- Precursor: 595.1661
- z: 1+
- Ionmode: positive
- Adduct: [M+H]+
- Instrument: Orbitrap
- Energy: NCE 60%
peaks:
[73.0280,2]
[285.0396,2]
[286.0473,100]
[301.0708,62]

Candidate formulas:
C27H30O15 (+0.6 ppm), C27H25Cl2FN10O (+2.4 ppm), C22H24F2N10O6S (+3.2 ppm), C20H32FN8O6PS2 (-3.3 ppm), C23H32ClFN4O9S (+4.3 ppm); 449 CHNOPSFCl formulas within 5 ppm
Formula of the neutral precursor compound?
C27H30O15
Chemical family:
Phenylpropanoids and polyketides > Isoflavonoids
Where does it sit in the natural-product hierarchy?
Shikimates and Phenylpropanoids > Isoflavonoids > Isoflavones
Please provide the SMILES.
COc1c(OC2OC(COC3OCC(O)C(O)C3O)C(O)C(O)C2O)cc2occ(-c3ccc(O)cc3)c(=O)c2c1O
Molecule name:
Tectorigenin 7-O-xylosylglucoside
Anyone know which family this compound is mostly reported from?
Fabaceae
